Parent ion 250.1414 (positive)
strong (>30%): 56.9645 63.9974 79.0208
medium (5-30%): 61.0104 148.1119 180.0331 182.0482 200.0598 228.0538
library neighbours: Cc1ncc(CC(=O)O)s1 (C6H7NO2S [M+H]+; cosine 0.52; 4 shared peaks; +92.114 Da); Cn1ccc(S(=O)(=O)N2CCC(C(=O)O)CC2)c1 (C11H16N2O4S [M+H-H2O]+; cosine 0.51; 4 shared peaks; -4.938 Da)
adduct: [M+Na]+
candidate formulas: C12H21NO3 (+0.2 ppm)
formula: C12H21NO3
precursor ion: C12H21NNaO3+
groups: carboxylic acid; amide
smiles: C1(CC(=O)NC(C)(C)C)(C(=O)O)CCCC1
instrument: Orbitrap ID-X
collision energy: 60% (normalized)
